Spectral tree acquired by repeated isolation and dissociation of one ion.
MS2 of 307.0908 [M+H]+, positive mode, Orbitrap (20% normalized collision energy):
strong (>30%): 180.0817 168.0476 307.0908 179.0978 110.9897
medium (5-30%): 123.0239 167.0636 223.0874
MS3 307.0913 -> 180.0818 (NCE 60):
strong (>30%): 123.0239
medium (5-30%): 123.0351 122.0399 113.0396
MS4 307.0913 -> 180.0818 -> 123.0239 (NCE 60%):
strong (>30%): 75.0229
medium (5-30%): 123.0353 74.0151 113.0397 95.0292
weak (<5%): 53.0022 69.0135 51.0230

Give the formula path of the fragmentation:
C15H16FN2O2S+ -(C5H5NOS)-> C10H11FNO+ -(C3H7N)-> C7H4FO+
FORMULA	C15H15FN2O2S
SMILES	O=C(NCCCNC(=O)c1ccccc1F)c1cccs1
